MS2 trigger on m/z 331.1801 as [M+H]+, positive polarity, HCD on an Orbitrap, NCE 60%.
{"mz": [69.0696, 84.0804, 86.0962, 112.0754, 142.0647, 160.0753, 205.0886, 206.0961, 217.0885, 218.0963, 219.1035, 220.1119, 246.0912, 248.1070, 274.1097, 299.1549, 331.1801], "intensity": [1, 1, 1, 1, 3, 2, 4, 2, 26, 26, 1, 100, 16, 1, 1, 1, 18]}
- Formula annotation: C22H22N2O
- Connectivity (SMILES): c12ccccc1c(C(=O)N1CCCCC1)c(C)c(-c1ccccc1)n2
